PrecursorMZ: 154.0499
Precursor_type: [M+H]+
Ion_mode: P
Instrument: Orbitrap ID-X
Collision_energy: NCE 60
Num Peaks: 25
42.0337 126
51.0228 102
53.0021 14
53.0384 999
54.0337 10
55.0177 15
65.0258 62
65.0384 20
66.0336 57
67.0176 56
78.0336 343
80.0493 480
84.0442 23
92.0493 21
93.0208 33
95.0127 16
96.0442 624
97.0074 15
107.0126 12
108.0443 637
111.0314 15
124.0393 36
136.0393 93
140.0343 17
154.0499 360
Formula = C7H7NO3
Smiles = Cn1cccc(C(=O)O)c1=O
